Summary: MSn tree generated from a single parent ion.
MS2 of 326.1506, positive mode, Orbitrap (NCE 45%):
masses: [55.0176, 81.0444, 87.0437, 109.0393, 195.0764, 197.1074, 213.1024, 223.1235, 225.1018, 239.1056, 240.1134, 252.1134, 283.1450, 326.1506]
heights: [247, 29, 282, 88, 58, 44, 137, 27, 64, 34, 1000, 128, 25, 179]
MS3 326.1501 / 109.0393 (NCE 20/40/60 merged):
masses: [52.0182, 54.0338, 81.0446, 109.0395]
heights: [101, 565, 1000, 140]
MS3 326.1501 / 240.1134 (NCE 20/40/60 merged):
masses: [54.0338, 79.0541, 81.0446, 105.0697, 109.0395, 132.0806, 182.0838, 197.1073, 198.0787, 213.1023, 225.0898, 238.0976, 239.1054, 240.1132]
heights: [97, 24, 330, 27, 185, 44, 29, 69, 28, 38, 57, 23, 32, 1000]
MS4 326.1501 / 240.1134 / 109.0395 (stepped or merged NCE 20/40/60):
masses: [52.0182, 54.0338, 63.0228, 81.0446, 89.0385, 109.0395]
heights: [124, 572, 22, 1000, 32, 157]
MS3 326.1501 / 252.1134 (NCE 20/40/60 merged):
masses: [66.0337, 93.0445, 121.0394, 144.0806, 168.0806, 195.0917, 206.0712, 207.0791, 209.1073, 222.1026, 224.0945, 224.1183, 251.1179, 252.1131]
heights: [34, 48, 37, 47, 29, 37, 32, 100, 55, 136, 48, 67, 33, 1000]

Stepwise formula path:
C18H20N3O3+, minus C4H6O2 gives C14H14N3O+
C18H20N3O3+, minus C3H6O2 gives C15H14N3O+
Question: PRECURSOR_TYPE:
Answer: [M+H]+
Question: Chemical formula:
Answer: C18H19N3O3
Question: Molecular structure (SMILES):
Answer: COC(=O)CCn1ccn2nc(-c3ccc(C)c(C)c3)cc2c1=O
